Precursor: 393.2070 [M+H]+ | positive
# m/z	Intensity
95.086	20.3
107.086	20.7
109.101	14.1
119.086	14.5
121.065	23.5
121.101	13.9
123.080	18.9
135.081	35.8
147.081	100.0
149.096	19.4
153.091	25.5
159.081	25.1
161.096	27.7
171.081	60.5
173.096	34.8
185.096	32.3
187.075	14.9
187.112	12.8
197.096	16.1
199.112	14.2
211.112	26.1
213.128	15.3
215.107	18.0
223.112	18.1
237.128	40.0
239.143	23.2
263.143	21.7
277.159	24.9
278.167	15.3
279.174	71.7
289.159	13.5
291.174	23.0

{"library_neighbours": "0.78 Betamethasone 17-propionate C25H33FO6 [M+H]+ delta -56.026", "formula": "C22H29FO5", "fragments": "279.174 C20H23O+; 237.128 C17H17O+; 171.081 C12H11O+; 147.081 C10H11O+; 135.081 C9H11O+", "smiles": "CC1CC2C3CCC4=CC(=O)C=CC4(C)C3(F)C(O)CC2(C)C1(O)C(=O)CO", "instrument": "Orbitrap ID-X", "collision_energy": "NCE 30%"}
